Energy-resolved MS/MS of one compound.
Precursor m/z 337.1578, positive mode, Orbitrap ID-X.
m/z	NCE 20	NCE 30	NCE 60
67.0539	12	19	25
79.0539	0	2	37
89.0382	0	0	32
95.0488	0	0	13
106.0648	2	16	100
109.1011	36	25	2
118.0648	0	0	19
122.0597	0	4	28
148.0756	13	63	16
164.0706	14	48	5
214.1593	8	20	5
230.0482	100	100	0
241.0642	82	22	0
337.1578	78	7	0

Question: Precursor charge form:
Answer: [M+H]+
Question: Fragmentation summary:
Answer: 241.0642 C10H13N2O3S+; 148.0756 C9H10NO+; 118.0648 C8H8N+; 109.1011 C8H13+; 106.0648 C7H8N+; 89.0382 C7H5+; 79.0539 C6H7+; 67.0539 C5H7+
Question: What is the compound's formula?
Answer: C17H24N2O3S
Question: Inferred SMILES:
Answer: CC(=O)NCc1ccc(S(=O)(=O)N2CC3(CCCCC3)C2)cc1
Question: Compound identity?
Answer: N-[(4-{2-azaspiro[3.5]nonane-2-sulfonyl}phenyl)methyl]acetamide
